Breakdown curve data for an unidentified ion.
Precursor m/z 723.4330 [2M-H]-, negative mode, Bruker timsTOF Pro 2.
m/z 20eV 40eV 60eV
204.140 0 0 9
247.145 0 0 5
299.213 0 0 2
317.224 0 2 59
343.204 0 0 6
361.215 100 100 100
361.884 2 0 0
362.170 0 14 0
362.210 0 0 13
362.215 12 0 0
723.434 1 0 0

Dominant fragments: 361.215 C20H29N2O4-, 317.224 C19H29N2O2-. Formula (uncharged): C20H30N2O4. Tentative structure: CC1CN(Cc2ccc(C(=O)NC(C)(C)CCC(=O)O)cc2)CC(C)O1. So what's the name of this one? 4-({4-[(2,6-dimethylmorpholin-4-yl)methyl]phenyl}formamido)-4-methylpentanoic acid.
